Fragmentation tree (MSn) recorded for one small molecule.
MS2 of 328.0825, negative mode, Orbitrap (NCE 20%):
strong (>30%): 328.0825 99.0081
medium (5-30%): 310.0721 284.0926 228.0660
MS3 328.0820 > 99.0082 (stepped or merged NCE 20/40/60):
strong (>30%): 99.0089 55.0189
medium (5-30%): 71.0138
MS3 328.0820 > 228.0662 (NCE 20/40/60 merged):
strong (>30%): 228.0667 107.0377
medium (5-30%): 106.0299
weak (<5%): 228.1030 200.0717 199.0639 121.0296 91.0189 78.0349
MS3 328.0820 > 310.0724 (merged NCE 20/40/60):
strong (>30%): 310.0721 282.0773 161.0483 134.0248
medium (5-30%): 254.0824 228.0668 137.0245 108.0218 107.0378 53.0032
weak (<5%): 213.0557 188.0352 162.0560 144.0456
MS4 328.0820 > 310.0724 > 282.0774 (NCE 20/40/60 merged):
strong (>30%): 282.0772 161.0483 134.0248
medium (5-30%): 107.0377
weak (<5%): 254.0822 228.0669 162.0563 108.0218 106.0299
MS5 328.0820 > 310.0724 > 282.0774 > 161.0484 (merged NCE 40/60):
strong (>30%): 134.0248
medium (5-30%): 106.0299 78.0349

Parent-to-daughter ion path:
C17H14NO6- -(C13H11NO3)-> C4H3O3-
C17H14NO6- -(C4H4O3)-> C13H10NO3-
C17H14NO6- -(H2O)-> C17H12NO5- -(CO)-> C16H12NO4- -(C7H5O2)-> C9H7NO2-
ADDUCT	[M-H]-
FORMULA	C17H15NO6
SMILES	O=C(O)CCC(=O)Nc1ccc(Oc2ccc3c(c2)OCO3)cc1
